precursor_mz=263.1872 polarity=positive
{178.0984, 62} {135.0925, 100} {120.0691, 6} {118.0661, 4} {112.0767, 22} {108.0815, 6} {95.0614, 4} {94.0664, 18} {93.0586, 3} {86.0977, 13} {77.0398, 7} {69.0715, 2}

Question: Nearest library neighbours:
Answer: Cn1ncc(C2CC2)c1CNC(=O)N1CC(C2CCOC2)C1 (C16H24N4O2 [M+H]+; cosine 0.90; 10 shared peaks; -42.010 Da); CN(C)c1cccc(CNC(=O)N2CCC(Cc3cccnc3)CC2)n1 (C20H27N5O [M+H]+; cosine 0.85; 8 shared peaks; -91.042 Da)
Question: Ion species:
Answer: [M+H]+
Question: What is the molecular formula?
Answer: C14H22N4O
Question: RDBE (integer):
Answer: 6
Question: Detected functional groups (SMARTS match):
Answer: urea; piperidine; pyrazole
Question: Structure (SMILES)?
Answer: Cc1n[nH]c2c1CC(NC(=O)N1CCCCC1)CC2
Question: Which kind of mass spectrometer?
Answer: Bruker timsTOF Pro 2
Question: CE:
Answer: 40 eV
Question: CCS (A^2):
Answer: 168.2
